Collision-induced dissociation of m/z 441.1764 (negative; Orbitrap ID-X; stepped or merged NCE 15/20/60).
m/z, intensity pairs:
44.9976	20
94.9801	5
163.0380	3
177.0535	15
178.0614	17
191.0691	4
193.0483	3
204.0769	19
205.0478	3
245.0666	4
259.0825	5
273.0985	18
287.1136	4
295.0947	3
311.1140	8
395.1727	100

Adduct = [M+HCOO]-
Formula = C21H24N4O4
Smiles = Cn1c(=O)c2cc(C(=O)NCc3ccccc3)n(CC3CCCO3)c2n(C)c1=O
